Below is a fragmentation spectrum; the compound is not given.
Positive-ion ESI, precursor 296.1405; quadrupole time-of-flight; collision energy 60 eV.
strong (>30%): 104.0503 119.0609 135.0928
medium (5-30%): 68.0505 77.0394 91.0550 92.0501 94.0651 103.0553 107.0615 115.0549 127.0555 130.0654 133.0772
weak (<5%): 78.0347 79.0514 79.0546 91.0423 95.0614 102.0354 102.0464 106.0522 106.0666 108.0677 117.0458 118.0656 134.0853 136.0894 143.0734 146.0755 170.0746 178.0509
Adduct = [M+H]+
Formula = C17H17N3O2
Smiles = c1cnc(C2CC2)nc1C(=O)NC1(c2ccccc2)COC1
